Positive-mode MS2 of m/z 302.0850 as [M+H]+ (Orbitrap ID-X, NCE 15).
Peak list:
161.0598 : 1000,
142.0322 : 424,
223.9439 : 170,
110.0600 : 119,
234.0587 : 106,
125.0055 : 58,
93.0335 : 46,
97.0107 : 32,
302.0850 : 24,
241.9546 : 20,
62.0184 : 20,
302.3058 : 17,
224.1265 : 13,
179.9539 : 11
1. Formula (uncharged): C16H15NO3S
2. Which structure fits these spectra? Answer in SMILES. O=C(Cc1ccsc1)NCC(c1ccco1)c1ccco1
